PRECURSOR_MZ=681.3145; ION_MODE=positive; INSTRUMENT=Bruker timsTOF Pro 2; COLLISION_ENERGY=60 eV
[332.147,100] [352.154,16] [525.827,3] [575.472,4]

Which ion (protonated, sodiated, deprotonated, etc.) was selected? [2M+Na]+. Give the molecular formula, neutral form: C16H24FNO5. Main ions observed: 332.147 C16H23NNaO5+. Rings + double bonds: 5.
